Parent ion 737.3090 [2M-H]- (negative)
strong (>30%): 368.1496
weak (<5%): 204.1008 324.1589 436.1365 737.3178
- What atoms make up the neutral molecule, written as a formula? C21H23NO5
- Give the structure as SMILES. COc1ccc(CNC(=O)C2(c3ccccc3)CCOCC2)cc1C(=O)O
- Instrument: Bruker timsTOF Pro 2
- Energy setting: 20 eV
- Collision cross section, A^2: 260.2
